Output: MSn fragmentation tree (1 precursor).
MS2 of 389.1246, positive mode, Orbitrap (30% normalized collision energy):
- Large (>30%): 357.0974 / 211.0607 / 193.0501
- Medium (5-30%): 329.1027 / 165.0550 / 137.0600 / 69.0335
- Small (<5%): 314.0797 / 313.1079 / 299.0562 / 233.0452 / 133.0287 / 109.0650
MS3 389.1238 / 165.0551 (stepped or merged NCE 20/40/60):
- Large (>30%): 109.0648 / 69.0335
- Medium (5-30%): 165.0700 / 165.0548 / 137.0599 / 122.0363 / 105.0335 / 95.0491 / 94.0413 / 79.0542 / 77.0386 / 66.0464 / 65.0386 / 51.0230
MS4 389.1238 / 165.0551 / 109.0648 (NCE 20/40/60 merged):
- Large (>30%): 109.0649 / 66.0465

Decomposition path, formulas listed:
C20H21O8+, minus C11H12O5 gives C9H9O3+, minus C2O2 gives C7H9O+
Adduct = [M+H]+
Formula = C20H20O8
Class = Carbonyl compounds
Np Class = Polyketides / Cyclic polyketides
Name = 3-O-methylfunicone
Smiles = CC=Cc1occ(C(=O)c2c(OC)cc(OC)cc2C(=O)OC)c(=O)c1OC
